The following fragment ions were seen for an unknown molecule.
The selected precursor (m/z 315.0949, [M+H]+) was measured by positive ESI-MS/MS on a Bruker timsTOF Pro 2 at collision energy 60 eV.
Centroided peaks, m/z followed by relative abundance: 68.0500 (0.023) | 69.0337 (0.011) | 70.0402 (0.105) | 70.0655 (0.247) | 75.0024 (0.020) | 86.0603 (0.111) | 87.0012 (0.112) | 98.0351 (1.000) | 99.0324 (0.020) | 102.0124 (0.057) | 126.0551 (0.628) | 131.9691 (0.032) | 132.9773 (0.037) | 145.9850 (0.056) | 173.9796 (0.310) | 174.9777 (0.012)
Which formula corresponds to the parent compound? C12H18N4O2S2
Resolved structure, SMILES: C(C)(C)(C)Nc1nnc(SCC(=O)N2CCCC2=O)s1
